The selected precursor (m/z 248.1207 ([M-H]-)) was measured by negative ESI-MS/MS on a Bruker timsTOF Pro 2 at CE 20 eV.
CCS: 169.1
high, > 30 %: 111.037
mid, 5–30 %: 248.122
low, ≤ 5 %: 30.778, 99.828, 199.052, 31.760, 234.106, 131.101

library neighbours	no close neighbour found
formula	C13H16FN3O
fragments	111.037 C5H4FN2-
rdbe	7
smiles	O=C(Nc1cncc(F)c1)N1CCC12CCCC2
